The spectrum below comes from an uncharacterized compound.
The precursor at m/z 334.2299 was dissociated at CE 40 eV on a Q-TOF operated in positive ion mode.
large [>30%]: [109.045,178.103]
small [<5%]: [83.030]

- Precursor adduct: [M+H]+
- Give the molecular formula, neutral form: C19H28FN3O
- Enter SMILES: CC(N)C1CCCN(C(=O)C2CCCN2Cc2ccc(F)cc2)C1
